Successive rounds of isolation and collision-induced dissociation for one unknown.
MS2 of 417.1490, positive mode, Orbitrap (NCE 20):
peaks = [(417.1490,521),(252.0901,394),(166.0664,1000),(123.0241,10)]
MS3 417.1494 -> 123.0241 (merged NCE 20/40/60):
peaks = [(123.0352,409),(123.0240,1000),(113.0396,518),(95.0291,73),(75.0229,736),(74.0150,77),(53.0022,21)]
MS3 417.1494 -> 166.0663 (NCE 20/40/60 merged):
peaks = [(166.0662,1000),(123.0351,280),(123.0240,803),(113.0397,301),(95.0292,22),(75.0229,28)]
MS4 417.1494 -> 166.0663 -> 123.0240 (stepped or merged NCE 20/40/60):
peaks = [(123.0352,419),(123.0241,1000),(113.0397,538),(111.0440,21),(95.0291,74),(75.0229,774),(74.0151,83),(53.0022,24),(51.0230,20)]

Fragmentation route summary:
C21H23ClFN4O2+ -(C14H19ClN4O)-> C7H4FO+
C21H23ClFN4O2+ -(C12H14ClN3O)-> C9H9FNO+ -(C2H5N)-> C7H4FO+
1. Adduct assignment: [M+H]+
2. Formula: C21H22ClFN4O2
3. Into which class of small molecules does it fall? Benzenoids > Benzene and substituted derivatives > Benzoic acids and derivatives
4. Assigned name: Halopemide
5. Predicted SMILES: O=C(NCCN1CCC(n2c(=O)[nH]c3cc(Cl)ccc32)CC1)c1ccc(F)cc1
